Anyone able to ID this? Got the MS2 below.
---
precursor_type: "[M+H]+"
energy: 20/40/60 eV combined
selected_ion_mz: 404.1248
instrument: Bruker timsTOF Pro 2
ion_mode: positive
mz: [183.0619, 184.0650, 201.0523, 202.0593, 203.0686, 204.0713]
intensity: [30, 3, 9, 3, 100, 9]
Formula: C20H19F2N3O2S
Smiles: O=c1[nH]nc(SC(c2ccc(F)cc2)c2ccc(F)cc2)n1CC1CCCO1
